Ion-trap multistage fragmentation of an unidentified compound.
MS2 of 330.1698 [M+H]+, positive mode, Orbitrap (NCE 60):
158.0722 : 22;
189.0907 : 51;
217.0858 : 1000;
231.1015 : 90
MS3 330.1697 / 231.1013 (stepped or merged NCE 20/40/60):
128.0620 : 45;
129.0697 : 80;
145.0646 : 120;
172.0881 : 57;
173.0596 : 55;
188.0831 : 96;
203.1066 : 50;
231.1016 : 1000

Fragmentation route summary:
C19H24NO4+, minus C5H9NO gives C14H15O3+
- Molecular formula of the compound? C19H23NO4
- Compound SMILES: COc1ccc2c(C)c(CCC(=O)N3CCCC3)c(=O)oc2c1C
- Title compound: EiM17-00338
